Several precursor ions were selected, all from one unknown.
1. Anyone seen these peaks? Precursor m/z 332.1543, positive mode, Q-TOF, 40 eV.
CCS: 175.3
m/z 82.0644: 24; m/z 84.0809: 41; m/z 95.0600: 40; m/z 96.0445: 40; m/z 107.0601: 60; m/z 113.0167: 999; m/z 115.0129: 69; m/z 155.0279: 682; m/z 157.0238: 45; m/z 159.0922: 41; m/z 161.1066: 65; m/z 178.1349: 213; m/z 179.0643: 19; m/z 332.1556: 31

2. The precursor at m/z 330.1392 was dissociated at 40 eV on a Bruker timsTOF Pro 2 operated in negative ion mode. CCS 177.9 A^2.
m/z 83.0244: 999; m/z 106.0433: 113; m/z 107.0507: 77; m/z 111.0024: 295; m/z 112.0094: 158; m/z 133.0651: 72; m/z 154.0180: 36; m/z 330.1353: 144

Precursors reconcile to 331.1470 from 332.1543 as [M+H]+; 331.1465 from 330.1392 as [M-H]-.
FORMULA: C16H21N5OS
FRAGMENTS: from the [M-H]- precursor, 112.0094 C4H4N2S-; 111.0024 C4H3N2S-
SMILES: CC(=O)Nc1nc(CN2CCC(CNc3ccccn3)C2)cs1
